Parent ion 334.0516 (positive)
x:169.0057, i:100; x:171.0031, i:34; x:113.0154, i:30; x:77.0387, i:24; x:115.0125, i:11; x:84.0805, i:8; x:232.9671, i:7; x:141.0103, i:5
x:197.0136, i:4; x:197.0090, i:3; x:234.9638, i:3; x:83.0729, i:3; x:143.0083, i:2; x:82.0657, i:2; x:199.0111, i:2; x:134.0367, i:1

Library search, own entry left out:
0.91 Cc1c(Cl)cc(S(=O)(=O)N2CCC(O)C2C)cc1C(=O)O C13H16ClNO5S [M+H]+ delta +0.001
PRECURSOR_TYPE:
[M+H]+
Anyone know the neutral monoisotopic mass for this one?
333.0438
Chemical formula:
C13H16ClNO5S
Which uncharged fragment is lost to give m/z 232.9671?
C5H11NO
Fingerprint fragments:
84.0805 = tetrahydropyridinium (piperidine type); 77.0387 = phenyl
Ring/double-bond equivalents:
6
What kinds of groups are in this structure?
carboxylic acid, alcohol, sulfonamide, benzene ring, piperidine, aryl chloride
Inferred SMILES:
OC1CCCN(S(=O)(=O)c2cc(Cl)c(C)c(C(=O)O)c2)C1
What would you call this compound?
3-chloro-5-{[(3R)-3-hydroxypiperidin-1-yl]sulfonyl}-2-methylbenzoic acid
MS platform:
Bruker timsTOF Pro 2
Which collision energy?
40 eV
Collision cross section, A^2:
171.9
